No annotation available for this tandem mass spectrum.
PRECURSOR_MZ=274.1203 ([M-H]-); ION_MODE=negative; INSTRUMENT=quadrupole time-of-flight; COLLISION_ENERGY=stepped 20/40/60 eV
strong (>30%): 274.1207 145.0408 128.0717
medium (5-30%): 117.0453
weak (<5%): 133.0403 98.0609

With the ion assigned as [M-H]-, the free molecule has mass 274.1203 + 1.0073 = 275.1276.
Formula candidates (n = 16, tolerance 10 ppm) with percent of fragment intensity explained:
C14H17N3O3 +2.1 ppm, 100%
C12H22NO4P -3.9 ppm, 92%
C13H22ClNO3 -4.5 ppm, 92%
C10H21F3NO2P +5.0 ppm, 93%
For C14H17N3O3, m/z 117.0453 corresponds to C7H5N2-; C10H21F3NO2P offers no such fragment.
The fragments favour C14H17N3O3 (+2.1 ppm; RDBE 8).
Assign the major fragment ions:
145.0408 C8H5N2O-, loss of C6H11NO2
128.0717 C6H10NO2-, loss of C8H6N2O
117.0453 C7H5N2-, loss of C7H11NO3
98.0609 C5H8NO-, loss of C9H8N2O2
Observed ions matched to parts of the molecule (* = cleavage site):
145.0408 *Cc1ccc2[nH]c(=O)[nH]c2c1
128.0717 *NC(=O)C1CCCOC1
Assigned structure O=C(NCc1ccc2[nH]c(=O)[nH]c2c1)C1CCCOC1; molecular formula C14H17N3O3.
